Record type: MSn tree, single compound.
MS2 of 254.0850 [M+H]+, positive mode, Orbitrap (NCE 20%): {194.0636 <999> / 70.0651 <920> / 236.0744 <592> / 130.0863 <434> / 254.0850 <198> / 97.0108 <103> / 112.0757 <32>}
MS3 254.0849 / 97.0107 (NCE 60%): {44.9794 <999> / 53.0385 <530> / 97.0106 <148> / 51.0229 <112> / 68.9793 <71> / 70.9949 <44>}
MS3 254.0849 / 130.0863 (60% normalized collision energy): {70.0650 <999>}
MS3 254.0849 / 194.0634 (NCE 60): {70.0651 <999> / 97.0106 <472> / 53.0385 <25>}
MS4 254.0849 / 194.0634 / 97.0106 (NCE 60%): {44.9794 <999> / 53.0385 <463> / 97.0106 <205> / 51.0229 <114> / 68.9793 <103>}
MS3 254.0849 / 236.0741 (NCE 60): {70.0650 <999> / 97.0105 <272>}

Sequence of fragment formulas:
C12H16NO3S+, minus C7H11NO3 gives C5H5S+
C12H16NO3S+, minus C6H4OS gives C6H12NO2+
C12H16NO3S+, minus C2H4O2 gives C10H12NOS+, minus C5H7NO gives C5H5S+
C12H16NO3S+, minus H2O gives C12H14NO2S+
1. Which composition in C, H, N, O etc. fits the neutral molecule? C12H15NO3S
2. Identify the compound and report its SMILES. s1ccc(CC(=O)N2CCCC2CC(=O)O)c1
